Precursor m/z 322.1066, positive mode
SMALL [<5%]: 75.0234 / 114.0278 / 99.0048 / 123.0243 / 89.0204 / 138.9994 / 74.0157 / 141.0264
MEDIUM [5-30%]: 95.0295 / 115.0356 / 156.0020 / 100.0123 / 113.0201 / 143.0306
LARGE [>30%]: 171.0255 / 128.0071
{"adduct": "[M+H]+", "formula": "C14H15F4NO3", "rdbe": "6", "name": "1-(2,6-difluoro-4-methoxybenzoyl)-4-(difluoromethyl)piperidin-4-ol", "smiles": "COc1cc(F)c(C(=O)N2CCC(O)(C(F)F)CC2)c(F)c1", "instrument": "Bruker timsTOF Pro 2", "collision_energy": "60 eV", "ccs": "165.2"}
